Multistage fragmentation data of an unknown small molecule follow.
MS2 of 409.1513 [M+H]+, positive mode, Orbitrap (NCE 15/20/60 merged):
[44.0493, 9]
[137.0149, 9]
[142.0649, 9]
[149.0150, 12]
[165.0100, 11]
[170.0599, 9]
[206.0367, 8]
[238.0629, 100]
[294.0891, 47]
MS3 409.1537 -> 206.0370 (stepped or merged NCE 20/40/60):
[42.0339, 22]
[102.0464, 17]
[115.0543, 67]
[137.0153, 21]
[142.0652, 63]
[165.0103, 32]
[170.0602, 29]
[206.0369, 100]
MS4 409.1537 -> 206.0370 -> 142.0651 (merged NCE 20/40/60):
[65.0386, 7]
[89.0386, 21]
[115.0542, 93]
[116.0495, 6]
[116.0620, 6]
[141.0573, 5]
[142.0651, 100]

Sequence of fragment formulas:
C20H26ClN2O5+ -(C9H17NO4)-> C11H9ClNO+ -(CHClO)-> C10H8N+
Q: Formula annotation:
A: C20H25ClN2O5
Q: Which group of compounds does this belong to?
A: Organoheterocyclic compounds > Pyridines and derivatives > Hydropyridines
Q: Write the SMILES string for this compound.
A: CCOC(=O)C1=C(COCCN)NC(C)=C(C(=O)OC)C1c1ccccc1Cl
Q: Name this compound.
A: Levamlodipine
